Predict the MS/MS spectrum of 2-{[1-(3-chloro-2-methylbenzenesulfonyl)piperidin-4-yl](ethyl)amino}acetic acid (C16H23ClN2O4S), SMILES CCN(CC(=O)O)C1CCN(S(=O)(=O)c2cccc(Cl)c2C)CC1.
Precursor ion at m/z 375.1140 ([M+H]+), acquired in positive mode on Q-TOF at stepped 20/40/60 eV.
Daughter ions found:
STRONG [30-100%]	125.0156 [C7H6Cl+], 375.1146 [C16H24ClN2O4S+], 272.0512 [C12H15ClNO2S+], 218.0042 [C8H9ClNO2S+], 188.9777 [C7H6ClO2S+]
MEDIUM [5-30%]	89.0389 [C7H5+]
WEAK [0-5%]	99.0000, 153.0217, 104.0710 [C4H10NO2+], 139.0313, 82.0655 [C5H8N+]
